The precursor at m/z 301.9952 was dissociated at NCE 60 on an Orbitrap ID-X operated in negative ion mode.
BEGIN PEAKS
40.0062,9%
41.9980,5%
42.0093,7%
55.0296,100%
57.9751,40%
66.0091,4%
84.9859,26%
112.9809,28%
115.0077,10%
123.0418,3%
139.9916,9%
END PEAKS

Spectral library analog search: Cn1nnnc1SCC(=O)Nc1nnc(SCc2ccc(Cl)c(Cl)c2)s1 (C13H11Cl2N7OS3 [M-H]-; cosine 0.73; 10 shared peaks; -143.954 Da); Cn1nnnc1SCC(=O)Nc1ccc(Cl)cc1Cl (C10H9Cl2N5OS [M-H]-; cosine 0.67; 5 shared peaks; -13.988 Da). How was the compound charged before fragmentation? [M-H]-. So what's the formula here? C7H9N7OS3. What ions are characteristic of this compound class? 41.9980 = cyanate. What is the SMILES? CSc1nnc(NC(=O)CSc2nnnn2C)s1.
